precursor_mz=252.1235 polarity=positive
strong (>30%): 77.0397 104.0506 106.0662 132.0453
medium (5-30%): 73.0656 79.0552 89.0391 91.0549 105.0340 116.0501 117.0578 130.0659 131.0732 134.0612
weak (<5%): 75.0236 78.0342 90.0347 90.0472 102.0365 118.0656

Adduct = [M+H]+
Candidate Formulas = C13H17NO4 (+1.9 ppm), C10H18FNO5 (-2.7 ppm), C14H13N5 (-3.5 ppm), C14H18FNS (+7.3 ppm); 9 CHNOPSFCl formulas within 10 ppm
Formula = C13H17NO4
Fragments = 132.0453 C8H6NO+, 106.0662 C7H8N+, 77.0397 C6H5+
Diagnostic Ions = 91.0549 = benzyl/tropylium, 77.0397 = phenyl
Smiles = c1cccc(NC(=O)C(CC)OC)c1CC(=O)O
Name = 2-[2-(2-methoxybutanamido)phenyl]acetic acid
Instrument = Bruker timsTOF Pro 2
Collision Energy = 60 eV
Ccs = 153.5
